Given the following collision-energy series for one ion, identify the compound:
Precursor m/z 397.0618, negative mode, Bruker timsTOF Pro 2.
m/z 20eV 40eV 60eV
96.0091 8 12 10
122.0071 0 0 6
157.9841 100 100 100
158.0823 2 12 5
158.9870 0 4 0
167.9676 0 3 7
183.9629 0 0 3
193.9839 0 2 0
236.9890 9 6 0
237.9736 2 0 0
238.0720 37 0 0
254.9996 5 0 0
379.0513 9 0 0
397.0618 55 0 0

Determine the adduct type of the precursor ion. [M-H]-. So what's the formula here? C17H19ClN2O5S. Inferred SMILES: O=C(CC1Sc2ccc(Cl)cc2NC1=O)NCC1(C(=O)O)CCOCC1.
